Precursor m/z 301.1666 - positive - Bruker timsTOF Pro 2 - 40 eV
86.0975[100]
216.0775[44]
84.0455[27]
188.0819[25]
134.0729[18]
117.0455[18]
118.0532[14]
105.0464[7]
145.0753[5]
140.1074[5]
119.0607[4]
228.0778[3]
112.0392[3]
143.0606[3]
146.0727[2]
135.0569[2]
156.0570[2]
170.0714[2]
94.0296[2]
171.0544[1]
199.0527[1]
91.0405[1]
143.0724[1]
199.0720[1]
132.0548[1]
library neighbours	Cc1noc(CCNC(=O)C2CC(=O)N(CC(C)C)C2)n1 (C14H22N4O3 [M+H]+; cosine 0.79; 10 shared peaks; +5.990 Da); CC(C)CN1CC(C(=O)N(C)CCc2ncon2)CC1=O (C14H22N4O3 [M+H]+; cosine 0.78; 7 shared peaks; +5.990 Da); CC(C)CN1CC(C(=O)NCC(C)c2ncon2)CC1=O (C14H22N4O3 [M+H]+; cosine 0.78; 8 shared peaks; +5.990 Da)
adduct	[M+H]+
candidate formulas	C10H26Cl2N6 (-0.9 ppm), C16H20N4O2 (+2.3 ppm), C13H24ClF3N2 (+4.4 ppm), C10H22F2N4O4 (-5.3 ppm); 25 CHNOPSFCl formulas within 10 ppm
formula	C16H20N4O2
precursor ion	C16H21N4O2+
groups	amide, lactam, nitrile, pyridine
name	N-[(5-cyanopyridin-3-yl)methyl]-1-(2-methylpropyl)-5-oxopyrrolidine-3-carboxamide
smiles	CC(C)CN1CC(C(=O)NCc2cncc(C#N)c2)CC1=O
